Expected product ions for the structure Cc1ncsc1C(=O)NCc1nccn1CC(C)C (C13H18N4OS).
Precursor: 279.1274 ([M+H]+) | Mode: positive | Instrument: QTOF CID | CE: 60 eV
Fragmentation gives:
# mass,Relative intensity
69.046,3
70.996,57
77.040,2
80.051,8
81.046,58
83.061,15
95.061,5
98.006,73
100.022,3
126.001,100
CCS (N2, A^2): 166.7
